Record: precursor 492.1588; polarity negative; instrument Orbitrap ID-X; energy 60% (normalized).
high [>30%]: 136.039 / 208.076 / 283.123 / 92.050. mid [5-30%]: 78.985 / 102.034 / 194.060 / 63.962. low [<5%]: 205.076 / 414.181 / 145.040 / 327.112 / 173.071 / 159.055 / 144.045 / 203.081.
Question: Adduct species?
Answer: [M-H]-
Question: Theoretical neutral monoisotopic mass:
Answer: 493.1671
Question: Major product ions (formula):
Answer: 283.123 C20H15N2-; 92.050 C6H6N-; 78.985 CH3O2S-
Question: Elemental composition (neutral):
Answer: C26H27N3O5S
Question: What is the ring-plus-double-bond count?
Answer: 15
Question: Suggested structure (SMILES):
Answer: C(=O)(Nc1ccccc1C(=O)N1CCOCC1)c1ccccc1N(Cc1ccccc1)S(C)(=O)=O
